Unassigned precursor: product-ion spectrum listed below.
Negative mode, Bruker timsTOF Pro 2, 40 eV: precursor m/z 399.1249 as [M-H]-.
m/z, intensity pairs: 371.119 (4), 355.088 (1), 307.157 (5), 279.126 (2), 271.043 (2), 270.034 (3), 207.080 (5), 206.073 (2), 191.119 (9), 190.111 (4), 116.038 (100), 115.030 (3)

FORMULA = C18H20N6O3S
SMILES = c1cc(-n2cnnn2)cc(S(=O)(=O)Nc2ccc(C(=O)N(CC)CC)cc2)c1
NAME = N,N-diethyl-4-[3-(1H-1,2,3,4-tetrazol-1-yl)benzenesulfonamido]benzamide
